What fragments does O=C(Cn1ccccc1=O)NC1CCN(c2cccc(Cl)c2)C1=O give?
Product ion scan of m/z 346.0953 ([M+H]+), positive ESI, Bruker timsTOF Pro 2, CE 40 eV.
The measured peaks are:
<productMz>78.034 80.050 108.045 136.039 176.052</productMz>
<height>0.07 0.34 1.00 0.74 0.02</height>
<ann>"C5H4N+" "C5H6N+" "C6H6NO+" "C7H6NO2+" ""</ann>
CCS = 254.2
